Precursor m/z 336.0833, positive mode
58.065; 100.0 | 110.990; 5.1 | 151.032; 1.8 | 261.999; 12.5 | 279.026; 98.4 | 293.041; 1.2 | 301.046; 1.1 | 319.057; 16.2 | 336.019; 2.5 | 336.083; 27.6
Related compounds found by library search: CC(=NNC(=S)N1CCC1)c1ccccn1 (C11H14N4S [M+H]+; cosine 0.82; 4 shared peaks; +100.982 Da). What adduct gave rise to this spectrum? [M+H]+. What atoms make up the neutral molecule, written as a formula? C15H17N3O2S2. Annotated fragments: 319.057 C15H15N2O2S2+; 279.026 C12H11N2O2S2+; 58.065 C3H8N+. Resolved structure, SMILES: CCN1CCc2c(sc(NC(=O)c3cccs3)c2C(N)=O)C1. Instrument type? Orbitrap ID-X. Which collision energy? NCE 15%.
